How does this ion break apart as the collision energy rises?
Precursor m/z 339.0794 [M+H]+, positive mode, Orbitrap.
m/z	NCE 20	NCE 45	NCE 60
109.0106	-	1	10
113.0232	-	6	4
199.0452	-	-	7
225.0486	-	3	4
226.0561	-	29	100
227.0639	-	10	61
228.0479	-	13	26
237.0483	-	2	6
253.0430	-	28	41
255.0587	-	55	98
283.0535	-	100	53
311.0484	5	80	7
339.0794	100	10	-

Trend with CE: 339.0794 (C18H15N2O3S+) dominant early, 226.0561 (C13H10N2S+) dominant late.
Fragments	311.0484 C16H11N2O3S+; 283.0535 C15H11N2O2S+; 255.0587 C14H11N2OS+; 253.0430 C14H9N2OS+; 227.0639 C13H11N2S+; 226.0561 C13H10N2S+
Formula	C18H14N2O3S
Smiles	O=C(Nc1ccc(-c2nc3ccccc3s2)cc1)C1=COCCO1
